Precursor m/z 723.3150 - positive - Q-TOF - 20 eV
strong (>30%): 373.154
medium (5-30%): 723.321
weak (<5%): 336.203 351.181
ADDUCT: [2M+Na]+
FORMULA: C21H22N2O3
PRECURSOR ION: C42H44N4NaO6+
